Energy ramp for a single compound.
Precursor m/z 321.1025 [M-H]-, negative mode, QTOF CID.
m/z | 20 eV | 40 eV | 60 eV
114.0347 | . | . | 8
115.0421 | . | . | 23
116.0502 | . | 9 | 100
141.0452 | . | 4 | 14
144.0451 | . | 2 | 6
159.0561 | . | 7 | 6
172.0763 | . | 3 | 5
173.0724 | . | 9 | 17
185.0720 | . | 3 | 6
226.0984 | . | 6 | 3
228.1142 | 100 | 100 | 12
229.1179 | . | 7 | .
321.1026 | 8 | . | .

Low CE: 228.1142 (C13H14N3O-) most intense. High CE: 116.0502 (C8H6N-) most intense.
1. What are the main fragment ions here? 228.1142 C13H14N3O-, 173.0724 C10H9N2O-, 116.0502 C8H6N-
2. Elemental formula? C14H18N4O3S
3. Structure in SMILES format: CNS(=O)(=O)N1CCN(C(=O)c2cccc3cc[nH]c23)CC1
